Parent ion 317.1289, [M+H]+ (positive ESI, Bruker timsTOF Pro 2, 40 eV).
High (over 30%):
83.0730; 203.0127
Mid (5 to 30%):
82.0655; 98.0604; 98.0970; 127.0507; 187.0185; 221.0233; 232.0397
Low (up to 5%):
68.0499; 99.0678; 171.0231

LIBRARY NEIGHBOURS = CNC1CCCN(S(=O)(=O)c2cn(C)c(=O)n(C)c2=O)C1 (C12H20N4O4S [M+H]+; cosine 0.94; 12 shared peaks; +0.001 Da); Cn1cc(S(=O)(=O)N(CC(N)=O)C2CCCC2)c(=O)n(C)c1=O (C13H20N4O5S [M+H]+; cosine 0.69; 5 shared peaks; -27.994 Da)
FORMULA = C12H20N4O4S
FRAGMENTS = 232.0397 C7H10N3O4S+; 203.0127 C6H7N2O4S+; 98.0970 C6H12N+; 83.0730 C5H9N+; 82.0655 C5H8N+
SMILES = CNCC1CCCN1S(=O)(=O)c1cn(C)c(=O)n(C)c1=O
NAME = 1,3-dimethyl-5-({2-[(methylamino)methyl]pyrrolidin-1-yl}sulfonyl)-1,2,3,4-tetrahydropyrimidine-2,4-dione
